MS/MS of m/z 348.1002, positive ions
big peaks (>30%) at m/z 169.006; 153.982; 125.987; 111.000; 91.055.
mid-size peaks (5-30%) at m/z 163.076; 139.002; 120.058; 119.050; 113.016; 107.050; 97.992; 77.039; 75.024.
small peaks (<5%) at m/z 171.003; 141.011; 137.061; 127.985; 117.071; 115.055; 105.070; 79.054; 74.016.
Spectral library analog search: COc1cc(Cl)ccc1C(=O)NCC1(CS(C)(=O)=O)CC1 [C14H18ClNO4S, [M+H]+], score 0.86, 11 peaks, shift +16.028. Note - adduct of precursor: [M+H]+. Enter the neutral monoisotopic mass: 347.0924. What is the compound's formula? C18H18ClNO4. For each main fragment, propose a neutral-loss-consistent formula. 169.006 C8H6ClO2+, 153.982 C7H3ClO2+, 125.987 C6H3ClO+, 111.000 C6H4Cl+, 91.055 C7H7+. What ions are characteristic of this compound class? 107.050 = hydroxybenzyl; 91.055 = benzyl/tropylium; 77.039 = phenyl. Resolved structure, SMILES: O(C)c1ccc(Cl)cc1C(=O)NCCc1ccc2c(c1)OCCO2. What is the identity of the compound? 5-chloro-N-[2-(2,3-dihydro-1,4-benzodioxin-6-yl)ethyl]-2-methoxybenzamide. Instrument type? Bruker timsTOF Pro 2. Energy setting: 60 eV. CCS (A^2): 176.0.
